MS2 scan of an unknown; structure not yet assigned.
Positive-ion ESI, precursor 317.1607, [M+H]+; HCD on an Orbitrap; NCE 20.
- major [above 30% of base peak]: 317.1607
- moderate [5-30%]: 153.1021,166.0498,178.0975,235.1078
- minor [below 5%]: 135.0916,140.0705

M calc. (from [M+H]+): 317.1607 - 1.0073 = 316.1534 Da
5 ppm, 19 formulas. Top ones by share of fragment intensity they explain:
C14H22F2N4S +0.3 ppm, 57%
C16H20N4O3 -0.4 ppm, 100%
C9H20N10OS -2.5 ppm, 97%
C9H26ClN6O2P -2.9 ppm, 55%
C13H21FN4O4 -4.0 ppm, 89%
Top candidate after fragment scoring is C16H20N4O3 at -0.4 ppm with RDBE 9.
Annotated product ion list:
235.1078 C12H15N2O3+, loss of C4H6N2
178.0975 C9H12N3O+, loss of C7H9NO2
166.0498 C8H8NO3+, loss of C8H13N3
153.1021 C8H13N2O+, loss of C8H8N2O2
Spectrum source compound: COc1cc(=O)n(C)cc1C(=O)N1CC(Cn2cc(C)cn2)C1, C16H20N4O3.
